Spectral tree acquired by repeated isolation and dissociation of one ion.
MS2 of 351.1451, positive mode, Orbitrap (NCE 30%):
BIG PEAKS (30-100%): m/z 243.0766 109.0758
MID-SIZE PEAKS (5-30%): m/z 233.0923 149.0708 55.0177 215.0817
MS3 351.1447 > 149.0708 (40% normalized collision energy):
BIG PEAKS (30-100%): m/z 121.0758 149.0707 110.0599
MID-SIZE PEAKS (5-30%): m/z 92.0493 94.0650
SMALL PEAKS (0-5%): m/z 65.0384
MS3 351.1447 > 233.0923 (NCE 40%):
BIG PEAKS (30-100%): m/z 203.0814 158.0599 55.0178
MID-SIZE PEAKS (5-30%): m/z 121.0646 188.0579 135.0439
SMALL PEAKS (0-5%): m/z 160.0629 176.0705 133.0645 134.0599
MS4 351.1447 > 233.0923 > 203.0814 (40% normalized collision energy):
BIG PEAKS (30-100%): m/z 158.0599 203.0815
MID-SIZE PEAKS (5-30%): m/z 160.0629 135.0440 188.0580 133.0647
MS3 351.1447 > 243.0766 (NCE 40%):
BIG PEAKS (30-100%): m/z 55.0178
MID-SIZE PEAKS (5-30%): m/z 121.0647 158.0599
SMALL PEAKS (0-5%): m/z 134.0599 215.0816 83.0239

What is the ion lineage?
C19H19N4O3+ -(C11H10N2O2)-> C8H9N2O+
C19H19N4O3+ -(C6H8N2)-> C13H11N2O3+
Ion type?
[M+H]+
Elemental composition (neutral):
C19H18N4O3
Top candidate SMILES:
COc1ccc(-c2cc(=O)n(CC(=O)Nc3cccc(C)n3)cn2)cc1
